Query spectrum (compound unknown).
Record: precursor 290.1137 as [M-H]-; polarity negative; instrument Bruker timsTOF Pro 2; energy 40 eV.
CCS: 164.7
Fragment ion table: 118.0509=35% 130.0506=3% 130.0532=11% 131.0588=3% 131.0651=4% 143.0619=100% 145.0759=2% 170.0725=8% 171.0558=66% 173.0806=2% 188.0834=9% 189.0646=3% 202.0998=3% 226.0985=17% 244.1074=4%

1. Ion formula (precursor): C14H16N3O4-
2. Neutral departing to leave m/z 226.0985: CH4O3
3. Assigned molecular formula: C14H17N3O4
4. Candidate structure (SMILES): O=C(CCc1nc2ccccc2[nH]1)NCC(C)(O)C(=O)O
